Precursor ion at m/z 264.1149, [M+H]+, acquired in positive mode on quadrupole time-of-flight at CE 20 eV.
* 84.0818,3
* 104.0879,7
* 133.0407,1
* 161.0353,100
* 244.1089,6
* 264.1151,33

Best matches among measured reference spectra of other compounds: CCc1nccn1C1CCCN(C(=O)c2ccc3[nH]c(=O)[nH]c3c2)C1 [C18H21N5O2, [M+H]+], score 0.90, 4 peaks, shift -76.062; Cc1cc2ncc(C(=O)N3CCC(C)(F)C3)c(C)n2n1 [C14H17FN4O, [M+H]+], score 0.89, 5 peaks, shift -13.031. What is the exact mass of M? 263.1070. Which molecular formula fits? C13H14FN3O2. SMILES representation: CC1(F)CCN(C(=O)c2cc(-c3ccoc3)n[nH]2)C1.
